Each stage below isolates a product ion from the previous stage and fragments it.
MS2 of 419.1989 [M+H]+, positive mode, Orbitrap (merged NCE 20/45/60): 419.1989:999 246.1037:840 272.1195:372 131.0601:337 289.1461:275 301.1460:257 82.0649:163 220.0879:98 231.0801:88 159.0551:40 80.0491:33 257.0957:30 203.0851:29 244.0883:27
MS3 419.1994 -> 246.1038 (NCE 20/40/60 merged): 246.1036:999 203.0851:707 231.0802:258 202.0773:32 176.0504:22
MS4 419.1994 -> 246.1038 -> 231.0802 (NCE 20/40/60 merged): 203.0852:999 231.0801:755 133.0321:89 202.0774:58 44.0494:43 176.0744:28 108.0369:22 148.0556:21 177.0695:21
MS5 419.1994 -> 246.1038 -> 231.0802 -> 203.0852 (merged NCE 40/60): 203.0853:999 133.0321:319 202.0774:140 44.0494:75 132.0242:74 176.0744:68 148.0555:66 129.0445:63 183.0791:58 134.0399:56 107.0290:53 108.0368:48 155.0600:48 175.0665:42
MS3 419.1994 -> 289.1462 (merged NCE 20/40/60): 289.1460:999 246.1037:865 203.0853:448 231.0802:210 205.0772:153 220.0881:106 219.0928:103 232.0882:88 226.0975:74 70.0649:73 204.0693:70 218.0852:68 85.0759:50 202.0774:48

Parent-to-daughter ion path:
C23H24FN6O+ -(C10H11N3)-> C13H13FN3O+ -(CH3)-> C12H10FN3O+ -(CO)-> C11H10FN3+
C23H24FN6O+ -(C8H6N2)-> C15H18FN4O+
What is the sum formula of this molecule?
C23H23FN6O
Structure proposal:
COc1ccc(-c2ncnc(N3CCN(Cc4nc5ccccc5[nH]4)CC3)c2F)cc1
